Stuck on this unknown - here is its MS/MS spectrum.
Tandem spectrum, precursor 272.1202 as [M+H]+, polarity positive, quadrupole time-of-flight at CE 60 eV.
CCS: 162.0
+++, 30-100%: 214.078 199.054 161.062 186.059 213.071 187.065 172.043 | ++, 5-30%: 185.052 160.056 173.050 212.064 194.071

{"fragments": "214.078 C12H9FN3+, 194.071 C12H8N3+, 187.065 C11H8FN2+, 186.059 C11H7FN2+, 185.052 C11H6FN2+, 173.050 C10H6FN2+, 172.043 C10H5FN2+, 160.056 C10H7FN+", "formula": "C15H14FN3O", "rdbe": "10", "smiles": "Cc1cc(F)cc2c(N3CCC(O)C3)c(C#N)cnc12"}
